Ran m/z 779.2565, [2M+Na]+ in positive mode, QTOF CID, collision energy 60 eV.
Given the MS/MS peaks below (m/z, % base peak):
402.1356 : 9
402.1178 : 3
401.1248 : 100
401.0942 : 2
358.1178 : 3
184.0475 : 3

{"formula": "C20H18N4O4", "precursor_ion": "C40H36N8NaO8+", "fragments": "184.0475 C8H7N3NaO+", "rdbe": "14", "smiles": "O=C(COc1ccc(N2CCCC2=O)cc1)Nc1cccc(-c2nnco2)c1"}
